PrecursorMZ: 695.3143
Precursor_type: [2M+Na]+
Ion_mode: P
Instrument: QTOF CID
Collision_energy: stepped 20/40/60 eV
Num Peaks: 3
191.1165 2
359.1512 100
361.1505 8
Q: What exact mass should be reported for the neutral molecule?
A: 336.1620
Q: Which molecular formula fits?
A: C16H24N4O2S
Q: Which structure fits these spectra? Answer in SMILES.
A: CC(CNC(=O)N1CCCN(C(=O)C2CC2)CC1)c1nccs1
